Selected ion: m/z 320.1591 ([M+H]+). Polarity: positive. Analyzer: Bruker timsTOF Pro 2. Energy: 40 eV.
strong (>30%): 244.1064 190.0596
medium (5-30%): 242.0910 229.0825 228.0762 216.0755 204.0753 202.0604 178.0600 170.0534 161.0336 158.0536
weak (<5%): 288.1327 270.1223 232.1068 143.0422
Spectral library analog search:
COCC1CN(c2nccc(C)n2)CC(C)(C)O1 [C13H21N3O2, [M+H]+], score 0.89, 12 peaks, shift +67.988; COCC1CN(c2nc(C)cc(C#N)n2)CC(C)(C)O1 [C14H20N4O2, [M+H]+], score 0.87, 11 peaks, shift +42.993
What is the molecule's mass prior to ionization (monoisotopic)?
319.1508
Which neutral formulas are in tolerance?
C12H25F3NO3P (-1.9 ppm), C14H20F3N3O2 (+3.3 ppm), C12H17N9O2 (+4.1 ppm); 30 CHNOPSFCl formulas within 10 ppm
Formula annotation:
C14H20F3N3O2
Elemental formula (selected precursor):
C14H21F3N3O2+
What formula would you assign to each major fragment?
244.1064 C11H13F3N3+; 242.0910 C11H11F3N3+; 216.0755 C9H9F3N3+; 204.0753 C8H9F3N3+; 190.0596 C7H7F3N3+
Assigned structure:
n1c(C)cc(C(F)(F)F)nc1N1CC(COC)OC(C)(C)C1
